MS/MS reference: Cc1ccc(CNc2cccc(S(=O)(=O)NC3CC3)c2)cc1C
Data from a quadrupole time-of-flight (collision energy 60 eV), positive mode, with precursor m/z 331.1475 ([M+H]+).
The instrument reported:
mz	I(rel) (%)
77.0389	12
79.0543	5
91.0543	43
93.0705	4
103.0539	9
104.0637	17
105.0588	4
115.0548	5
117.0701	7
119.0864	100
120.1028	3
